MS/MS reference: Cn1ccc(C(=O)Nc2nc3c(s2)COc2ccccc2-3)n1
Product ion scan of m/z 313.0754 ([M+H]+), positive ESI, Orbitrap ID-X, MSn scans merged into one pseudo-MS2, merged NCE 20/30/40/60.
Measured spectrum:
intense: 109.039 [C5H5N2O+] 127.050 313.075 [C15H13N4O2S+]
moderate: 54.034 188.016 [C10H6NOS+] 295.065 [C15H11N4OS+]
faint: 44.979 52.018 [C3H2N+] 144.044
